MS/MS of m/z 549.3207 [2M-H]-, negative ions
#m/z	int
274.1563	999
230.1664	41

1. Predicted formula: C15H21N3O2
2. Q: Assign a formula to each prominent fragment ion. 274.1563 C15H20N3O2-; 230.1664 C14H20N3-
3. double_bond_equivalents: 7
4. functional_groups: carboxylic acid; piperidine; pyrimidine
5. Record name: 3-[1-(2-cyclopropylpyrimidin-4-yl)piperidin-3-yl]propanoic acid
6. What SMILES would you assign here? c1(N2CCCC(CCC(=O)O)C2)ccnc(C2CC2)n1
7. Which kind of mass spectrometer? Bruker timsTOF Pro 2
8. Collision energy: 40 eV
9. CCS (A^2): 231.4
